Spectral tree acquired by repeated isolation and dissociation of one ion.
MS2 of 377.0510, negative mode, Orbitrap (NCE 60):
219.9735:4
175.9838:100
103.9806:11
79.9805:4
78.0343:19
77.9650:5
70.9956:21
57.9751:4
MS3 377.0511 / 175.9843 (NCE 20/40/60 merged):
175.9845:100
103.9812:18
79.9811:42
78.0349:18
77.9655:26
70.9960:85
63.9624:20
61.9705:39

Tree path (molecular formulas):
C13H18ClN4O3S2-, minus C8H12ClN3O gives C5H6NO2S2-
- In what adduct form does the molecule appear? [M+Cl]-
- Elemental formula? C13H18N4O3S2
- Give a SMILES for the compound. Cc1cc(S(N)(=O)=O)sc1C(=O)NCCCn1ccnc1C
